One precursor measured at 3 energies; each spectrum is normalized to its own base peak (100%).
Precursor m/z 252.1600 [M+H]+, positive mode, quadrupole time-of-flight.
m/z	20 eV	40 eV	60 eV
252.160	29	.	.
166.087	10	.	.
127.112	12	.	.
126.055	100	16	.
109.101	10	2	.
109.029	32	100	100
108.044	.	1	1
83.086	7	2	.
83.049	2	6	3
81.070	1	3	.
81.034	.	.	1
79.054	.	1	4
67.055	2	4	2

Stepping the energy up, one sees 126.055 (C6H8NO2+) lose its lead to 109.029 (C6H5O2+).
1. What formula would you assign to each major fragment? 127.112 C8H15O+, 126.055 C6H8NO2+, 109.029 C6H5O2+
2. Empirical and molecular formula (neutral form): C14H21NO3
3. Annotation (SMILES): CCC(NC(=O)c1ccc(C)o1)C1CCOCC1
4. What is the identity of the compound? 5-methyl-N-[1-(oxan-4-yl)propyl]furan-2-carboxamide
